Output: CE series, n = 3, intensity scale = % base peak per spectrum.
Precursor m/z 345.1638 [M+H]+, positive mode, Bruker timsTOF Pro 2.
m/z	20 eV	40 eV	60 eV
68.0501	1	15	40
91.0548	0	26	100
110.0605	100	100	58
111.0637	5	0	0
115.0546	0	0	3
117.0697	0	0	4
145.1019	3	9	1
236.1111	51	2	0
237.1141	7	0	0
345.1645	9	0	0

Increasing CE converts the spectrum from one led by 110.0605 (C6H8NO+) to one led by 91.0548 (C7H7+).
Key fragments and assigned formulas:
236.1111 C13H18NOS+, 110.0605 C6H8NO+, 91.0548 C7H7+, 68.0501 C4H6N+
Neutral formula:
C19H24N2O2S
What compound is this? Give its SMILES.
Cc1noc(C)c1CSCC(=O)NCC1(c2ccccc2)CCC1
Identify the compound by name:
2-{[(3,5-dimethyl-1,2-oxazol-4-yl)methyl]sulfanyl}-N-[(1-phenylcyclobutyl)methyl]acetamide
